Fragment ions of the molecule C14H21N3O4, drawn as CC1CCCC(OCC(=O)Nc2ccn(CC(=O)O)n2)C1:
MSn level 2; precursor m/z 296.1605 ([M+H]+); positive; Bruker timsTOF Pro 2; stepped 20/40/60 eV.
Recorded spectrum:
|| mz || I ||
|| 96.056 || 275 ||
|| 97.102 || 96 ||
|| 136.051 || 96 ||
|| 142.062 || 199 ||
|| 152.046 || 186 ||
|| 154.062 || 175 ||
|| 182.056 || 310 ||
|| 200.067 || 999 ||
CCS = 178.8
